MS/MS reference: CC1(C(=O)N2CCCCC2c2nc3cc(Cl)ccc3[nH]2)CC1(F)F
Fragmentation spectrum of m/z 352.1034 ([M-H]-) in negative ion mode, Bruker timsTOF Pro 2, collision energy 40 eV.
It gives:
# s [30-100%]
217.0538 [C12H10ClN2-] 302.1076 [C16H17ClN3O-]
# m [5-30%]
151.0069 [C7H4ClN2-] 232.0653 [C12H11ClN3-] 312.0919 [C17H15ClN3O-]
